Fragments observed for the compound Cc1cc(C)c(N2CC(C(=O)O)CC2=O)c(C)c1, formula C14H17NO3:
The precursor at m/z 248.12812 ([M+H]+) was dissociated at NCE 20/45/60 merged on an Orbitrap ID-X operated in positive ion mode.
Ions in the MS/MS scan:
79.05402 2
91.05404 18
93.06972 2
103.05411 2 C8H7+
104.06190 2 C8H8+
105.06975 4 C8H9+
117.06980 4 C9H9+
119.08541 30 C9H11+
120.08074 5 C8H10N+
120.09312 4 C9H12+
121.10102 3 C9H13+
133.08856 3 C9H11N+
134.09634 8 C9H12N+
135.10417 6 C9H13N+
148.11192 90 C10H14N+
160.07568 2 C10H10NO+
202.12287 2 C13H16NO+
248.12817 100 C14H18NO3+
